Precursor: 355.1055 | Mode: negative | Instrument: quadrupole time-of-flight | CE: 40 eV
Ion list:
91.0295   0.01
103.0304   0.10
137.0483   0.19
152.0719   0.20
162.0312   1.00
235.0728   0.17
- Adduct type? [M-H]-
- Exact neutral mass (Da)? 356.1121
- Ion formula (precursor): C17H15N4O5-
- Which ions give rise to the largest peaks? 162.0312 C7H4N3O2-, 152.0719 C8H10NO2-
- Peak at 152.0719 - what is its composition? C8H10NO2-
- what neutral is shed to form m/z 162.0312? C10H11NO3
- Provide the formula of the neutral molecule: C17H16N4O5
- How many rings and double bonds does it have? 12
- Detected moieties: amide, methoxy, benzene ring, pyridine
- Structure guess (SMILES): C(C(=O)Nc1cc(OC)cc(OC)c1)n1c(-c2ccccn2)noc1=O
